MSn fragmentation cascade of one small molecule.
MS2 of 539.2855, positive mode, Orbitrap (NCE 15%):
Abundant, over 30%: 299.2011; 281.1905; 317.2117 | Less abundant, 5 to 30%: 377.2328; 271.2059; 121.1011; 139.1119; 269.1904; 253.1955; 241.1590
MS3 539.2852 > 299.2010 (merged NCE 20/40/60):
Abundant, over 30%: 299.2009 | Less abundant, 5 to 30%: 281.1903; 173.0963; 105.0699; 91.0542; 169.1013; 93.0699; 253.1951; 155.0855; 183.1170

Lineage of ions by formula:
C28H43O10+ -(C8H16O8)-> C20H27O2+
- Which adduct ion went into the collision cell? [M+H]+
- Molecular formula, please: C28H42O10
- SMILES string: CC(=O)OC12CC(C)C(O)C1C=C(COC1OC(CO)C(O)C(O)C1O)CCC1C(C=C(C)C2=O)C1(C)C
